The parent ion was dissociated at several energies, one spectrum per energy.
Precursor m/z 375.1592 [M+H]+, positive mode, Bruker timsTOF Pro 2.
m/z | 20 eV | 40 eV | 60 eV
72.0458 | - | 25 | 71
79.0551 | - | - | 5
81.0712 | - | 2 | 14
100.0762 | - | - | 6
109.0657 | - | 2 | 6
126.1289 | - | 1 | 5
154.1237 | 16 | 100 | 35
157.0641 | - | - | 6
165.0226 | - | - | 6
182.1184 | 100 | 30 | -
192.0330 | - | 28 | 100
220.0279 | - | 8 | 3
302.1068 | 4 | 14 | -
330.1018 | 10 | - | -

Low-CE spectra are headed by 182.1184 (C10H16NO2+); high-CE spectra are headed by 192.0330 (C9H7ClN3+).
Fragments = 302.1068 C16H17ClN3O+; 192.0330 C9H7ClN3+; 182.1184 C10H16NO2+; 154.1237 C9H16NO+; 81.0712 C6H9+; 72.0458 C3H6NO+
Formula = C19H23ClN4O2
Smiles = CN(C)C(=O)C1CCC(C(=O)Nc2ccc(Cl)cc2-n2cccn2)CC1
